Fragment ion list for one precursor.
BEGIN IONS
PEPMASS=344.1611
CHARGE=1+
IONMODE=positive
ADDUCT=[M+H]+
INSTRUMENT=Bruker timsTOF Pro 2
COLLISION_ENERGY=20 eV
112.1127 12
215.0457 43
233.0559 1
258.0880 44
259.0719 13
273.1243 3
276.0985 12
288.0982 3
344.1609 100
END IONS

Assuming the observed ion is [M+H]+, M is 344.1611 - 1.0073 = 343.1538 Da.
Filtering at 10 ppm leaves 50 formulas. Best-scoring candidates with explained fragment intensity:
C11H21N9O2S -0.2 ppm, 100%
C12H27Cl2N5O2 -1.0 ppm, 100%
C18H21N3O4 +1.8 ppm, 100%
C19H17N7 -2.1 ppm, 100%
C18H21N3O4 and C19H17N7 explain the fragments about equally well. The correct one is C18H21N3O4 (+1.8 ppm, RDBE 10).
Interpretation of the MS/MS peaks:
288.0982 C14H14N3O4+, loss of C4H8
276.0985 C13H14N3O4+, loss of C5H8
259.0719 C13H11N2O4+, loss of C5H11N
258.0880 C13H12N3O3+, loss of C5H10O
215.0457 C11H7N2O3+, loss of C7H15NO
112.1127 C7H14N+, loss of C11H8N2O4
Taken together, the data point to CCCC1CN(C(=O)c2cc(C(=O)O)n(-c3ccccc3)n2)CCO1 (C18H21N3O4).
